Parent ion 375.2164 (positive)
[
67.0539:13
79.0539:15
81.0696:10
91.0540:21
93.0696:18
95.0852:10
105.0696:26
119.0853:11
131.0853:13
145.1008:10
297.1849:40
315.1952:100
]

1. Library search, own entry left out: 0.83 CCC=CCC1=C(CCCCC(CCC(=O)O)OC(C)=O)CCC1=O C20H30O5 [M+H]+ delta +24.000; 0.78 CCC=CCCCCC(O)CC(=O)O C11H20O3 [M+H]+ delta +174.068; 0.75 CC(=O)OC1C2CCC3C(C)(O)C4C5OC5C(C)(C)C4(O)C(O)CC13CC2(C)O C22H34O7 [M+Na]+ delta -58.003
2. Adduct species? [M+H-H2O]+
3. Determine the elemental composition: C22H32O6
4. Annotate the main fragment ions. 315.1952 C20H27O3+, 297.1849 C20H25O2+, 105.0696 C8H9+, 93.0696 C7H9+, 91.0540 C7H7+
5. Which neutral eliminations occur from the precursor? C2H4O2 (acetic acid) to 315.1952
6. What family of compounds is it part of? Prenol lipids
7. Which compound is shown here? Blinin
8. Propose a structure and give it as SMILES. CC(=O)OCC12CCC(C)C(C)(CCC3=CC(=O)OC3)C1CC(O)C=C2CO
9. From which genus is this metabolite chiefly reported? Eschenbachia
10. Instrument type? Orbitrap ID-X, MSn scans merged into one pseudo-MS2
11. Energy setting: merged NCE 15/20/40/60
